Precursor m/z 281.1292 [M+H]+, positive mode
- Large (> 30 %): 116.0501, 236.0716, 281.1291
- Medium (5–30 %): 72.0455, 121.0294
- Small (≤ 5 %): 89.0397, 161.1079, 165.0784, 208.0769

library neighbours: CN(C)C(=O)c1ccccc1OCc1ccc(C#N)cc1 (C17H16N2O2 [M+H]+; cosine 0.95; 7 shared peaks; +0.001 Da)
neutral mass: 280.1212
formula: C17H16N2O2
name: 2-[(3-cyanophenyl)methoxy]-N,N-dimethylbenzamide
smiles: CN(C)C(=O)c1ccccc1OCc1cccc(C#N)c1
instrument: Bruker timsTOF Pro 2
collision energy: 20 eV
